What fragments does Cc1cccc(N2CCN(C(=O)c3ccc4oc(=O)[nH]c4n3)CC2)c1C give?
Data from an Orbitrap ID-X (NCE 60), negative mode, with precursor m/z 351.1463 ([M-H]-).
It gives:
tall (over 30%): 134.012, 135.019 | medium (5 to 30%): 41.998, 106.017, 148.027, 204.041, 351.146 | short (up to 5%): 65.998, 79.006, 160.015, 161.035, 190.025, 202.025, 216.041
